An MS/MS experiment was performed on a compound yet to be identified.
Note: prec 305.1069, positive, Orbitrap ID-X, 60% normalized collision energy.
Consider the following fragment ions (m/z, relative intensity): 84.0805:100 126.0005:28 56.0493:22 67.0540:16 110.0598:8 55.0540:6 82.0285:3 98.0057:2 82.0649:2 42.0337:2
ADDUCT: [M+H]+
NEUTRAL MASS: 304.0994
PRECURSOR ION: C14H17N4O2S+
FORMULA: C14H16N4O2S
RDBE: 9
SMILES: n1cccc(OC2CCCN(C(=O)Nc3cccs3)C2)n1
